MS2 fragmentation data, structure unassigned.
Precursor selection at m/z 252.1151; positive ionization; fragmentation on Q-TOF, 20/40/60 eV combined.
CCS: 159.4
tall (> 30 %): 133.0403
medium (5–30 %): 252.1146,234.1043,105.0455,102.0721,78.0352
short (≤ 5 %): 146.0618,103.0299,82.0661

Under [M+H]+, neutral M equals 252.1151 - 1.0073 = 251.1078 Da.
Searched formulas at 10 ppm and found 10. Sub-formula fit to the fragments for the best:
C14H18ClNO +0.5 ppm, 88%
C12H14FN3O2 +3.3 ppm, 100%
C10H19FNO3P -3.3 ppm, 100%
C11H19ClFNO2 -4.0 ppm, 100%
C15H13N3O +7.8 ppm, 88%
Tie-break: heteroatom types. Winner C12H14FN3O2 (+3.3 ppm, RDBE 7); runner-up C10H19FNO3P needs more element kinds.
Top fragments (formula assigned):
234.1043 C12H13FN3O+, loss of water (H2O)
102.0721 C5H9FN+, loss of C7H6N2O2
Likely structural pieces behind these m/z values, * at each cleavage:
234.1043 *CC1CC(F)CN1C(=O)c1cc(C#N)cn1C
102.0721 *CC1CC(F)CN1*
Identified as Cn1cc(C#N)cc1C(=O)N1CC(F)CC1CO (molecular formula C12H14FN3O2).
